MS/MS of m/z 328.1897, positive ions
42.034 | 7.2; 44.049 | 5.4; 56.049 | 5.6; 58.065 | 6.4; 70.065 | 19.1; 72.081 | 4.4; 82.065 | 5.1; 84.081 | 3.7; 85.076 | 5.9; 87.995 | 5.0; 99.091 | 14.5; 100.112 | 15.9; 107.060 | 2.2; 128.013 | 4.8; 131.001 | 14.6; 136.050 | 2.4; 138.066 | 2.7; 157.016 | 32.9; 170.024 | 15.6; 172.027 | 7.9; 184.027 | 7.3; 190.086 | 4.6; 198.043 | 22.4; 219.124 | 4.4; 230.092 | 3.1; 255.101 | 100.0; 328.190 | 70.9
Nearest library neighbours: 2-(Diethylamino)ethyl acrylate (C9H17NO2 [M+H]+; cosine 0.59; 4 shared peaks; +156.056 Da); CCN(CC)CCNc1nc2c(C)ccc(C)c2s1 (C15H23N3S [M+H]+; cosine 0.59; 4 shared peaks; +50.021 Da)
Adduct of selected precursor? [M+H]+
Elemental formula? C15H26ClN5O
Identify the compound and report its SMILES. CCN(CC)CCn1ncc(N2CCN(C)CC2)c(Cl)c1=O
Which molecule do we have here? 4-chloro-2-[2-(diethylamino)ethyl]-5-(4-methyl-1-piperazinyl)-3(2H)-pyridazinone
Instrument: Orbitrap ID-X, MSn scans merged into one pseudo-MS2
Which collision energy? merged NCE 20/30/40/60
